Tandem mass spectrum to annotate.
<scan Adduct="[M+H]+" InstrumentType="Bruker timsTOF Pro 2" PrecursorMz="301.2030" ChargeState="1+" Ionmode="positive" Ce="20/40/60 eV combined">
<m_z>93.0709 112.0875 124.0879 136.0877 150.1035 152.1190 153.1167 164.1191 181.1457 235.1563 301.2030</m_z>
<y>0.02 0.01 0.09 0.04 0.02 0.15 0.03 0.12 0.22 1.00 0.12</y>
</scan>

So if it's [M+H]+, the molecule itself is 301.2030 - 1.0073 = 300.1957 Da.
Of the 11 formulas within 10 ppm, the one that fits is C17H24N4O (+2.4 ppm, RDBE 8).
Proposed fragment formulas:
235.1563 C12H19N4O+, loss of C5H6
181.1457 C9H17N4+, loss of C8H8O
164.1191 C9H14N3+, loss of C8H11NO
153.1167 C9H15NO+, loss of C8H10N3
152.1190 C8H14N3+, loss of C9H11NO
136.0877 C7H10N3+, loss of C10H15NO
124.0879 C6H10N3+, loss of C11H15NO
Match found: C17H24N4O / CCn1cnnc1C1CCCN(C(=O)C2CC3C=CC2C3)C1
